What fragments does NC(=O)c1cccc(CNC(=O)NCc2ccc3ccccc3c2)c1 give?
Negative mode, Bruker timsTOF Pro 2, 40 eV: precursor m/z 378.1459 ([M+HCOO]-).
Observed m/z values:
175.051 100 C9H7N2O2-
156.081 31 C11H10N-
147.055 12 C8H7N2O-
149.071 5 C8H9N2O-
132.045 5 C8H6NO-
157.041 3 C9H5N2O-
182.063 3 C12H8NO-
